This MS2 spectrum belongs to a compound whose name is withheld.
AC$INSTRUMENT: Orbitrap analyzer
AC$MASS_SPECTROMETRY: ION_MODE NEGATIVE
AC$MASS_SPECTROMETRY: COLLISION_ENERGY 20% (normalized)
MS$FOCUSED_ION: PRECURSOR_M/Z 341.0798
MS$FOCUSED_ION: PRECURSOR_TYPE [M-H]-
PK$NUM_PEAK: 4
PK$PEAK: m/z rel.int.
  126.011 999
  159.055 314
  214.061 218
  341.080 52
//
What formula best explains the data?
C17H15ClN4O2
Any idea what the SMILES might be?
c1cccc2c(=O)n(C)nc(CNC(=O)Nc3ccccc3Cl)c12
